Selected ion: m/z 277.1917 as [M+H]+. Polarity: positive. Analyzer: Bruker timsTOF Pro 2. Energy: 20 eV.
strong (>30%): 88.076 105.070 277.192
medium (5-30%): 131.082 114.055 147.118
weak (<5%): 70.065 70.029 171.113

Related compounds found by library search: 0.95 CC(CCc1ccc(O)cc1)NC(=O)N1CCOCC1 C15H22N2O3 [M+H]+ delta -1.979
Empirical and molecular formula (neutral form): C16H24N2O2
What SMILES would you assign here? O=C(NC(CC)Cc1ccc(C)cc1)N1CCOCC1
Identified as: N-[1-(4-methylphenyl)butan-2-yl]morpholine-4-carboxamide
